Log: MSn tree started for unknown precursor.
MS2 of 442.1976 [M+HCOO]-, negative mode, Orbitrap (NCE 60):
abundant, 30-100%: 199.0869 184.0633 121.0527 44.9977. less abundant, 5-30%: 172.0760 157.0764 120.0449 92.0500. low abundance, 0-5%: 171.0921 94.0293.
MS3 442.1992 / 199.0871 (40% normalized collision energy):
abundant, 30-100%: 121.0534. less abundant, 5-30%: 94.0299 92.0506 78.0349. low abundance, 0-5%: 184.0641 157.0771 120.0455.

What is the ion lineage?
C23H28N3O6-, minus C11H17NO5 gives C12H11N2O-
Formula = C22H27N3O4
Smiles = c1cnccc1Oc1ccc(NC(=O)NCC23CCC(CO)(CC2)OC3)c(C)c1
